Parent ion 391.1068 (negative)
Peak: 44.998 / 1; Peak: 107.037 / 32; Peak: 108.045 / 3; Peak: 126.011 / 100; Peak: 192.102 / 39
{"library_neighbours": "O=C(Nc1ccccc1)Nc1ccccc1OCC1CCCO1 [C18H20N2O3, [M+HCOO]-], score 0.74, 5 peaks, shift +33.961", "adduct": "[M+HCOO]-", "formula": "C18H19ClN2O3", "rdbe": "10", "name": "N-(4-chlorophenyl)-N'-[3-(tetrahydro-2-furanylmethoxy)phenyl]urea", "smiles": "c1cc(Cl)ccc1NC(=O)Nc1cccc(OCC2CCCO2)c1", "instrument": "Orbitrap ID-X", "collision_energy": "60% (normalized)"}
